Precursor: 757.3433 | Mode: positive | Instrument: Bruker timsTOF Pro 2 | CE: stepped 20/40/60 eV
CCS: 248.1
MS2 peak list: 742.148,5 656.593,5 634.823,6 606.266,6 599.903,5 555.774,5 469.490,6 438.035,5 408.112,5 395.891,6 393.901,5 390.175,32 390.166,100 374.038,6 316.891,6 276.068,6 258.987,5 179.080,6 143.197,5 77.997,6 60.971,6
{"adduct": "[2M+Na]+", "formula": "C22H25NO4", "precursor_ion": "C44H50N2NaO8+", "fragments": "390.166 C22H25NNaO4+, 77.997 C4NO+", "smiles": "COCc1ccc(C2CCCN2C(=O)C2CC23CCOc2ccccc23)o1"}
